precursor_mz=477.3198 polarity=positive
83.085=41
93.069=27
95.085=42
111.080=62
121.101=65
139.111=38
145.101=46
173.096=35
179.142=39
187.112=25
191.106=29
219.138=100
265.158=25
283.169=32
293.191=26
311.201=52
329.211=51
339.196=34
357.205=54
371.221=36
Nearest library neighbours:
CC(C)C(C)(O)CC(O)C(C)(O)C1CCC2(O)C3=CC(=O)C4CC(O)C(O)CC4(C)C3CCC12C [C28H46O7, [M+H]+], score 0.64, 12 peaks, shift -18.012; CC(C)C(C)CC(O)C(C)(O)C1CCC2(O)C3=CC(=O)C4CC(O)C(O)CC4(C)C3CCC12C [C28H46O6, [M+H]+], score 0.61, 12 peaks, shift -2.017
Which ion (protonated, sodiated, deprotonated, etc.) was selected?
[M+H]+
Empirical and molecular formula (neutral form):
C28H44O6
Major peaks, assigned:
357.205 C22H29O4+; 329.211 C21H29O3+; 311.201 C21H27O2+; 219.138 C14H19O2+; 145.101 C11H13+; 121.101 C9H13+; 111.080 C7H11O+; 95.085 C7H11+
Can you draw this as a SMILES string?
C=C(CC(O)C(C)(O)C1CCC2(O)C3=CC(=O)C4CC(O)C(O)CC4(C)C3CCC12C)C(C)C
Compound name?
Ergosta-7,24(28)-dien-6-one, 2,3,14,20,22-pentahydroxy-, (2beta,3beta,5beta,22R)-
Characteristic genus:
Polyporus
Instrument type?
Orbitrap ID-X
Which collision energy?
30% (normalized)
